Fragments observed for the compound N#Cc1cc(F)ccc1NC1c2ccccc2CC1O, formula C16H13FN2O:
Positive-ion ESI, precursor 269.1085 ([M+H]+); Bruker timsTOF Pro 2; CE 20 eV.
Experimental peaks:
# S [above 30% of base peak]
269.109 [C16H14FN2O+], 133.065 [C9H9O+], 138.036
# M [5-30%]
137.051 [C7H6FN2+], 115.055 [C9H7+], 132.081 [C9H10N+]
# W [below 5%]
105.071
